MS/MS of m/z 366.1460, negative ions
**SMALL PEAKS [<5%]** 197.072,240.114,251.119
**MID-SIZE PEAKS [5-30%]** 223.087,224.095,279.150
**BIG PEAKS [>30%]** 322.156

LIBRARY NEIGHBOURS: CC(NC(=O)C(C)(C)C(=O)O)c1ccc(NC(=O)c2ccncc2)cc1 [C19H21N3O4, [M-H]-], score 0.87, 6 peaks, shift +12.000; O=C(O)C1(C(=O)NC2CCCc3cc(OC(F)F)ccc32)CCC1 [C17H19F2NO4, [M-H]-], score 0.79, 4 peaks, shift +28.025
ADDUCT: [M-H]-
FORMULA: C20H21N3O4
FRAGMENTS: 322.156 C19H20N3O2-; 223.087 C14H11N2O-; 197.072 C12H9N2O-
NEUTRAL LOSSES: CO2 (carbon dioxide) to 322.156
RDBE: 12
SMILES: CC(NC(=O)C1(C(=O)O)CCC1)c1ccc(NC(=O)c2ccncc2)cc1
NAME: 1-({1-[4-(pyridine-4-amido)phenyl]ethyl}carbamoyl)cyclobutane-1-carboxylic acid
INSTRUMENT: Bruker timsTOF Pro 2
COLLISION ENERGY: 20 eV
CCS: 198.8
